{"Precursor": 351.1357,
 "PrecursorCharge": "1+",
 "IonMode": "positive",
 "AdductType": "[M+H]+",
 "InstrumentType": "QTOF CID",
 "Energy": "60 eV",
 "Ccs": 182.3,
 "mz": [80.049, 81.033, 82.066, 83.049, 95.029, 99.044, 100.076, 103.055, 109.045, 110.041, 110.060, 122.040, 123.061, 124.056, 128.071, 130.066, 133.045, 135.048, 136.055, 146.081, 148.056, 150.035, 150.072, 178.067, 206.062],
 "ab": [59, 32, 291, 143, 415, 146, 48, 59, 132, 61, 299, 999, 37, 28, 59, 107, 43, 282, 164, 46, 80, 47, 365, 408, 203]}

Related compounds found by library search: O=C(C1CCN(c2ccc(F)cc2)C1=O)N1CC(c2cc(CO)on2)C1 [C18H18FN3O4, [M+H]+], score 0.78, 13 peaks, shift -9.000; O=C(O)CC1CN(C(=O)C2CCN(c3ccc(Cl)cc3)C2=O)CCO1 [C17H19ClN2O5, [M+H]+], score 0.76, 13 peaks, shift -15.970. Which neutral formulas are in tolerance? C19H23ClO4 (-0.2 ppm), C17H19FN2O5 (+1.8 ppm), C10H22ClF3N6S (+4.8 ppm), C18H18N6S (-8.4 ppm), C14H20F6O3 (-9.3 ppm); 85 CHNOPSFCl formulas within 10 ppm. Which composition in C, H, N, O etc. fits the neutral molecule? C17H19FN2O5. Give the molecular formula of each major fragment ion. 206.062 C11H9FNO2+, 178.067 C10H9FNO+, 150.072 C9H9FN+, 135.048 C8H6FN+, 122.040 C7H5FN+, 110.060 C6H8NO+, 95.029 C6H4F+, 82.066 C5H8N+. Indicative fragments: 109.045 = fluorobenzyl. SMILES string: C1CN(C(=O)C2CCN(c3ccc(F)cc3)C2=O)CCC1(O)C(=O)O. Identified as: 1-[1-(4-fluorophenyl)-2-oxopyrrolidine-3-carbonyl]-4-hydroxypiperidine-4-carboxylic acid.
